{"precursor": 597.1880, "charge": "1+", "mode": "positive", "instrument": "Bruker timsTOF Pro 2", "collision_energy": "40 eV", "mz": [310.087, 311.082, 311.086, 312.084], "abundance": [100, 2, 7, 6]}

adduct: [2M+Na]+
formula: C16H17NO2S
